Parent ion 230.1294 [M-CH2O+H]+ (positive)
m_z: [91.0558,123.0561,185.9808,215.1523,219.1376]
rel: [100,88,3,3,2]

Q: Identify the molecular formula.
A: C14H17N3O2
Q: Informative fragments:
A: 91.0558 = benzyl/tropylium
Q: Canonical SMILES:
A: COc1cccc(CNC(=O)c2cc(C)n(C)n2)c1
Q: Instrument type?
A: Bruker timsTOF Pro 2
Q: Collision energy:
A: 20/40/60 eV combined
Q: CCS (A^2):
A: 153.2
